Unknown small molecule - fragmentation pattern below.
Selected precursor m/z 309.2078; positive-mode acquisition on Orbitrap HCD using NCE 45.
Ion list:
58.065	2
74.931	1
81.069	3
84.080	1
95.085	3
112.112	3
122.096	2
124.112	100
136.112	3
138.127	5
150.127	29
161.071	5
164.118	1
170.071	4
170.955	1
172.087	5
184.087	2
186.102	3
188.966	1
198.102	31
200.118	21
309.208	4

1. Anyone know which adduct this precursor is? [M+H]+
2. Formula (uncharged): C19H24N4
3. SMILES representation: N#Cc1cc2c(nc1N1CC(N3CC4CCCC4C3)C1)CCC2
